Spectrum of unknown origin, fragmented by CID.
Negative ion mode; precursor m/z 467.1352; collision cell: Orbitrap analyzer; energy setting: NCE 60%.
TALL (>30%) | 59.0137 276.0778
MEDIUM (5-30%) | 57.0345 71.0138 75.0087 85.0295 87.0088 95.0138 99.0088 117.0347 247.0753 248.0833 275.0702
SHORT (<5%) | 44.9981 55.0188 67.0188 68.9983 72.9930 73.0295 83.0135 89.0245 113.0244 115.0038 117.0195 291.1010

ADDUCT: [M-H]-
FORMULA: C25H24O9
SMILES: COc1c(-c2ccccc2)cc(OC2OC(C(=O)O)C(O)C(O)C2O)c(-c2ccccc2)c1O
NAME: Echoside B
MAIN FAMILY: Streptomycetaceae
